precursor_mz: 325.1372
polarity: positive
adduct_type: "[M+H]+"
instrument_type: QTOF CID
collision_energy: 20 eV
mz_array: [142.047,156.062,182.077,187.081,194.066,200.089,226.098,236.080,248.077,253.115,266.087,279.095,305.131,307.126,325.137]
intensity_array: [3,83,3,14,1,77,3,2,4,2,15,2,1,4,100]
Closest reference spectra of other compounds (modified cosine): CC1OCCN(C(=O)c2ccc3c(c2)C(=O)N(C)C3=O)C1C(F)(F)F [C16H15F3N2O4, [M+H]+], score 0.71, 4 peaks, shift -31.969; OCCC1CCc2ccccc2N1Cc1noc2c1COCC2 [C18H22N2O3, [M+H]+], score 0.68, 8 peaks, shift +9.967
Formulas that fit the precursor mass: C14H15F3N6 (-3.4 ppm), C16H18F2N2O3 (+4.2 ppm), C13H23Cl2FN4 (+4.8 ppm); 50 CHNOPSFCl formulas within 10 ppm
Formula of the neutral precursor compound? C16H18F2N2O3
Fragment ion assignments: 266.087 C13H12F2N2O2+; 200.089 C10H12F2NO+; 156.062 C8H8F2N+
Resolved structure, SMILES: OCCCN(Cc1noc2c1COCC2)c1ccc(F)c(F)c1
